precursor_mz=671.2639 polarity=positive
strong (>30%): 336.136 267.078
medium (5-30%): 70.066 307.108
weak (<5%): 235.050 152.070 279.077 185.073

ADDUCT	[2M+H]+
FORMULA	C16H18FN3O4
SMILES	C1C(C(=O)Nc2ccc(F)c(NC(=O)OC)c2)CC(=O)N1C1CC1
INSTRUMENT	Bruker timsTOF Pro 2
COLLISION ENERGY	40 eV
CCS	246.3
